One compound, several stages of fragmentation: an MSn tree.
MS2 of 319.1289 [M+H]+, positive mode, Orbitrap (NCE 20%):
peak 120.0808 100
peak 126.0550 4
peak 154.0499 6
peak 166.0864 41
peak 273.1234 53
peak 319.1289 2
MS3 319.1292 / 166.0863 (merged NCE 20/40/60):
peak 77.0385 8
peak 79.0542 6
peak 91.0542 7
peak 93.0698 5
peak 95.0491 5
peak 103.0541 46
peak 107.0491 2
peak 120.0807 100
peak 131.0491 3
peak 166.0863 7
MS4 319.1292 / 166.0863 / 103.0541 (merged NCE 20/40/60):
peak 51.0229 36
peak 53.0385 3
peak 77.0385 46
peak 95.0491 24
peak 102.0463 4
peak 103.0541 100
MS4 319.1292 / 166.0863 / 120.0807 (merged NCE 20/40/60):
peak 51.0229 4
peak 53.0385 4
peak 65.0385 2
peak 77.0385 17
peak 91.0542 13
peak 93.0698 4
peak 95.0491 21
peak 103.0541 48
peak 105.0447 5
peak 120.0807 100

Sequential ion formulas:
C16H19N2O5+, minus C7H7NO3 gives C9H12NO2+, minus CH5NO2 gives C8H7+
C16H19N2O5+, minus C7H7NO3 gives C9H12NO2+, minus CH2O2 gives C8H10N+
Question: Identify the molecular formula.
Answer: C16H18N2O5
Question: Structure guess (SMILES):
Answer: COc1cc(CCC(=O)NC(Cc2ccccc2)C(=O)O)on1
